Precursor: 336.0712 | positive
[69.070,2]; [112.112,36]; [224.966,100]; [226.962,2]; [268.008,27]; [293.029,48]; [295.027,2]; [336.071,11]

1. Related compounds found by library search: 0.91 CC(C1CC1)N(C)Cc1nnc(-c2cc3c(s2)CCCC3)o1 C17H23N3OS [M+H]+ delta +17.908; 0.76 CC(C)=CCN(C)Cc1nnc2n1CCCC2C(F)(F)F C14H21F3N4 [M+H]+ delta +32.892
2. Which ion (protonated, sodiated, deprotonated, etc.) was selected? [M+H]+
3. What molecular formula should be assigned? C15H18BrN3O
4. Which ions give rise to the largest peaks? 293.029 C13H14BrN2O+, 268.008 C10H11BrN3O+, 224.966 C8H6BrN2O+, 112.112 C7H14N+
5. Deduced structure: CC(C1CC1)N(C)Cc1nnc(-c2ccccc2Br)o1
6. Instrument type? Bruker timsTOF Pro 2
7. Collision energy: 20 eV
8. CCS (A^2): 173.2
